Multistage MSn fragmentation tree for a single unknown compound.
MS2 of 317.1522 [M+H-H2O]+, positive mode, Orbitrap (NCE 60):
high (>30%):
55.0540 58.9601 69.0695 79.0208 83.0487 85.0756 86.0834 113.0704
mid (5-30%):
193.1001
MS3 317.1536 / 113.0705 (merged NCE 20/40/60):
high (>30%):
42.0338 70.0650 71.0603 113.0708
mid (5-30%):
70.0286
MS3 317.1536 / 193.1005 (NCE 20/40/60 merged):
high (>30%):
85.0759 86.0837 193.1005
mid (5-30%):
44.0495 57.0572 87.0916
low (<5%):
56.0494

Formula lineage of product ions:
C14H25N2O4S+, minus C9H16O3S gives C5H9N2O+
C14H25N2O4S+, minus C7H8O2 gives C7H17N2O2S+
Question: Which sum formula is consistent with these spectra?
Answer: C14H26N2O5S
Question: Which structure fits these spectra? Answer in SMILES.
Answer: CCCS(=O)(=O)N1CCN(C(=O)CC(C)(C)CC(=O)O)CC1
